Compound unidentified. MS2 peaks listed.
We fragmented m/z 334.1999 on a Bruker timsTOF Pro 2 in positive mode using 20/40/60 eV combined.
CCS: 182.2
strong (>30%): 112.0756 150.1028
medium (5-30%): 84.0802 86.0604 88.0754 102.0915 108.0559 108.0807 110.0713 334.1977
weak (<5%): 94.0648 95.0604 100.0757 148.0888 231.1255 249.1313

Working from [M+H]+: M = 334.1999 - 1.0073 = 333.1926 Da.
Formula: C15H23N7O2, +3.9 ppm, RDBE 8 (one of 21 candidates at 10 ppm).
Proposed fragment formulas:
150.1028 C8H12N3+, loss of C7H12N4O2
110.0713 C5H8N3+, loss of C10H16N4O2
108.0559 C5H6N3+, loss of C10H18N4O2
88.0754 C4H10NO+, loss of C11H14N6O
86.0604 C4H8NO+, loss of C11H16N6O
Interpreted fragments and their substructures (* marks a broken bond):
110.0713 *CN(*)c1cnn(C)c1
108.0559 *CN(*)c1cnn(C)c1
88.0754 *CN(C)CCO
86.0604 *CN(C)CCO
Solution: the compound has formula C15H23N7O2 and SMILES CN(CCO)Cc1cn(C2CCCN(c3cnn(C)c3)C2=O)nn1.
